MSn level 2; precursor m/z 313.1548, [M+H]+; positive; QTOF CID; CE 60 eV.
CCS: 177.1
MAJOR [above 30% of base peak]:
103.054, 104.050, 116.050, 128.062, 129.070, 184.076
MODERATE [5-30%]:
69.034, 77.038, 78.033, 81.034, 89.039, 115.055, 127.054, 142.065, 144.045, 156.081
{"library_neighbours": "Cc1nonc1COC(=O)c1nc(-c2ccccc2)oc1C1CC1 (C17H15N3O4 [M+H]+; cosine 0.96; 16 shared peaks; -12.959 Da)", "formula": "C18H20N2O3", "smiles": "c1(C(=O)N2CCC(O)CC2)nc(-c2ccccc2)oc1C1CC1", "name": "1-(5-cyclopropyl-2-phenyl-1,3-oxazole-4-carbonyl)piperidin-4-ol"}
